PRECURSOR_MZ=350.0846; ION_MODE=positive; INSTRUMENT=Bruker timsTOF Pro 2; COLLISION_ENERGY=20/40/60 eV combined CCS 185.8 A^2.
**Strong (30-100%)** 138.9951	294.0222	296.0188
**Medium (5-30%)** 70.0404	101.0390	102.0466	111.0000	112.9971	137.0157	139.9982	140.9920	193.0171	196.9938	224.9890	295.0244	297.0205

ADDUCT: [M+H]+
NEUTRAL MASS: 349.0764
NEUTRAL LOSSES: C4H8 (butene) to 294.0222
FORMULA: C15H16ClN5OS
RDBE: 10
NAME: 2-{[(4-tert-butyl-4H-1,2,4-triazol-3-yl)sulfanyl]methyl}-5-(3-chlorophenyl)-1,3,4-oxadiazole
SMILES: CC(C)(C)n1cnnc1SCc1nnc(-c2cccc(Cl)c2)o1
